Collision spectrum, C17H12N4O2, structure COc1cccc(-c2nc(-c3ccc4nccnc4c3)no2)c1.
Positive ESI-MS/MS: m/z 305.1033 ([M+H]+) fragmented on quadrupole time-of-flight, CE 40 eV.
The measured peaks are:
305.1039, 64 C17H13N4O2+ | 290.0804, 70 C16H10N4O2+ | 262.0854, 262 | 172.0510, 999 | 156.0561, 103 | 135.0443, 51 | 130.0531, 26 C8H6N2+ | 117.0452, 26 C7H5N2+ | 107.0495, 50 C7H7O+ | 90.0342, 40 | 77.0391, 24 C6H5+
